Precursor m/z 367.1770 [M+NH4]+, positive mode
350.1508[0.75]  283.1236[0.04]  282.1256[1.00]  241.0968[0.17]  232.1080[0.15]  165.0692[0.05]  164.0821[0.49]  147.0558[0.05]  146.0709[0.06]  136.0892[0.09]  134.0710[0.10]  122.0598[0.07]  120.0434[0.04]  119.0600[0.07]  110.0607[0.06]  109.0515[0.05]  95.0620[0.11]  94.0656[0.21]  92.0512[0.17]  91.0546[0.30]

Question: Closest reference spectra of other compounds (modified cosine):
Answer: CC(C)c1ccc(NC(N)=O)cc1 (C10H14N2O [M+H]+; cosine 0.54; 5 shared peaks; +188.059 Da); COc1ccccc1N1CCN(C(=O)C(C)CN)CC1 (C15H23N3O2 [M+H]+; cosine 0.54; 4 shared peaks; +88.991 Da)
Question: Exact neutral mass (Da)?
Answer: 349.1426
Question: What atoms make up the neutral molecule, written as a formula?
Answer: C20H19N3O3
Question: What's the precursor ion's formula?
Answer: C20H23N4O3+
Question: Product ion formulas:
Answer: 350.1508 C20H20N3O3+, 282.1256 C16H16N3O2+, 164.0821 C8H10N3O+, 94.0656 C6H8N+, 91.0546 C7H7+
Question: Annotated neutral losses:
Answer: H3N (ammonia from the adduct) to 350.1508
Question: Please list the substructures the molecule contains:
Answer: amide; benzene ring
Question: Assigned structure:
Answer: O=C(Cc1ccccc1)Nc1ccc(OCc2noc(C3CC3)n2)cc1
Question: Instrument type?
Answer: Bruker timsTOF Pro 2
Question: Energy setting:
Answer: stepped 20/40/60 eV
Question: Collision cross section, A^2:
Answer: 268.8
